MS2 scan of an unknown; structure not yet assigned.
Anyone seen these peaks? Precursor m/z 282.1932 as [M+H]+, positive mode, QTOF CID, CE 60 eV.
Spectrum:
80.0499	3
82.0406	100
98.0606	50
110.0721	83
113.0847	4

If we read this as [M+H]+, the neutral should be 282.1932 - 1.0073 = 281.1859 Da.
Note: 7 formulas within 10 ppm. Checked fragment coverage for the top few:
C10H24FN5O3 -1.4 ppm, 78%
C13H23N5O2 +2.7 ppm, 100%
C11H28N3O3P -3.2 ppm, 36%
The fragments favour C13H23N5O2 (+2.7 ppm; RDBE 5).
Can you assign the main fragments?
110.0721 C5H8N3+, loss of C8H16N2O2
98.0606 C5H8NO+, loss of C8H16N4O
82.0406 C3H4N3+, loss of C10H20N2O2
Annotated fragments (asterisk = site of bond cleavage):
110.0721 *Cc1cnn(CC)n1
The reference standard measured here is 1-[(2-ethyl-2H-1,2,3-triazol-4-yl)methyl]-2-(methoxymethyl)-N-methylpyrrolidine-2-carboxamide, C13H23N5O2, CCn1ncc(CN2CCCC2(COC)C(=O)NC)n1.
